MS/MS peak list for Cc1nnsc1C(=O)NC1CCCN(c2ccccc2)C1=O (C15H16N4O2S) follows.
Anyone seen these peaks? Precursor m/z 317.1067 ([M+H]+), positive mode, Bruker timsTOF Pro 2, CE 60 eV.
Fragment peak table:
m_z:70.066; relInt:38,
m_z:70.996; relInt:82,
m_z:77.039; relInt:316,
m_z:93.058; relInt:28,
m_z:98.991; relInt:172,
m_z:104.050; relInt:368,
m_z:106.066; relInt:181,
m_z:117.058; relInt:80,
m_z:118.066; relInt:72,
m_z:120.045; relInt:30,
m_z:130.066; relInt:106,
m_z:144.081; relInt:219,
m_z:145.077; relInt:26,
m_z:146.097; relInt:999,
m_z:161.106; relInt:44,
m_z:174.092; relInt:61
Ion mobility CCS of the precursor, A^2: 175.2
